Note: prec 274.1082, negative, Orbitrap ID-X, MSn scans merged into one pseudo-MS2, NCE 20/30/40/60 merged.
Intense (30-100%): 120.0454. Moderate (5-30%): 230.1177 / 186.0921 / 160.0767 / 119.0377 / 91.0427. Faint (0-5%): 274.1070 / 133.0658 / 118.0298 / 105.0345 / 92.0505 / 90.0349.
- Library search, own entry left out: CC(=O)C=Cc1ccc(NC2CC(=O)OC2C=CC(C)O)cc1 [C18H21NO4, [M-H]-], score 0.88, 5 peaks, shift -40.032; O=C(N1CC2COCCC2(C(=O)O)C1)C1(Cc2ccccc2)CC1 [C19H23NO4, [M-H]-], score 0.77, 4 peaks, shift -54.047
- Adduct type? [M-H]-
- What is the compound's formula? C15H17NO4
- Can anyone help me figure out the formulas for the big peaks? 230.1177 C14H16NO2-; 186.0921 C12H12NO-; 160.0767 C10H10NO-; 133.0658 C9H9O-; 120.0454 C7H6NO-; 119.0377 C7H5NO-; 91.0427 C6H5N-
- What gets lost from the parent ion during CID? CO2 (carbon dioxide) to 230.1177
- Proposed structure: CC(O)C=CC1OC(=O)CC1Nc1ccc(C=O)cc1
- Title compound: Obscurolide A2
